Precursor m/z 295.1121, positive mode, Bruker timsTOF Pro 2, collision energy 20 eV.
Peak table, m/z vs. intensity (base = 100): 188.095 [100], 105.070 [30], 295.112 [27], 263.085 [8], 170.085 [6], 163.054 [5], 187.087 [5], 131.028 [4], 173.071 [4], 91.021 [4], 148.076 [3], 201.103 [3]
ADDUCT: [M+H]+
NEUTRAL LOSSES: CH4O (methanol) to 263.085
FORMULA: C14H18N2O3S
SMILES: COCCS(=O)Cc1noc(Cc2ccccc2C)n1
NAME: 3-[(2-methoxyethanesulfinyl)methyl]-5-[(2-methylphenyl)methyl]-1,2,4-oxadiazole
